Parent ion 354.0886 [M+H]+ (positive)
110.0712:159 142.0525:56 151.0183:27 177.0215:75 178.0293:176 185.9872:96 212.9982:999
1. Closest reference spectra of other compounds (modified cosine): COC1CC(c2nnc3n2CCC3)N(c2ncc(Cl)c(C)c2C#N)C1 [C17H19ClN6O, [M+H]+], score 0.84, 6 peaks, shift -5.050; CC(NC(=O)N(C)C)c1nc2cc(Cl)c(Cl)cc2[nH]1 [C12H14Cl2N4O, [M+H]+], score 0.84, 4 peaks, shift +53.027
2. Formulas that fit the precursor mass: C15H17Cl2N5O (+0.9 ppm), C14H17ClN5O2P (+1.4 ppm), C9H22F2N3O3PS2 (+1.4 ppm); 53 CHNOPSFCl formulas within 5 ppm
3. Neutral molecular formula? C15H17Cl2N5O
4. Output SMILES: COC1CC(c2nnc3n2CCC3)N(c2ncc(Cl)cc2Cl)C1
5. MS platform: Orbitrap ID-X
6. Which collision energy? NCE 60%
